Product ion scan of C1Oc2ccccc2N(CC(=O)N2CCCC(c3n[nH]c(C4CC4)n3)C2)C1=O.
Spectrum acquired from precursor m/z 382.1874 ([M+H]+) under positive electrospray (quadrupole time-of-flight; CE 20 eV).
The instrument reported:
193.145 100 C10H17N4+
382.188 97 C20H24N5O3+
162.055 11 C9H8NO2+
190.050 10 C10H8NO3+
CCS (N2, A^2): 185.4
